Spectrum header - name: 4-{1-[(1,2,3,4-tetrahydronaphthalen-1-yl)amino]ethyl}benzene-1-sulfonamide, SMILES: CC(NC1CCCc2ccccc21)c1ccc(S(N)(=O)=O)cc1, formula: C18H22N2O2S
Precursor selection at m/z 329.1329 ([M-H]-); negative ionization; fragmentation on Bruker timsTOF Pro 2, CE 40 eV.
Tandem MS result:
high	182.028 [C8H8NO2S-], 183.027, 329.132 [C18H21N2O2S-]
mid	118.066 [C8H8N-], 119.062, 197.039 [C8H9N2O2S-]
